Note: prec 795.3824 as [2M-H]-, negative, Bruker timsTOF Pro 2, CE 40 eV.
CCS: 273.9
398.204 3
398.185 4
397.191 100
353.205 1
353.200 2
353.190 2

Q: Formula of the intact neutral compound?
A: C21H26N4O4
Q: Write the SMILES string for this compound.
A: Cc1nn(C(C)C)cc1C(=O)Nc1cccc(C(=O)N2CCCCC2C(=O)O)c1
